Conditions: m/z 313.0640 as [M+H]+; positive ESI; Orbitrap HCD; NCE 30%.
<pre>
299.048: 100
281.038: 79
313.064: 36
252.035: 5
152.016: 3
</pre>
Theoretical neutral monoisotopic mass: 312.0569. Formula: C16H12N2O3S. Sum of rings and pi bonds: 12. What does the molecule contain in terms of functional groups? ester; amide; methoxy; benzene ring; thiazole. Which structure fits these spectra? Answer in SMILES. c12cc(NC(=O)c3ccc(C(=O)OC)cc3)ccc1scn2.
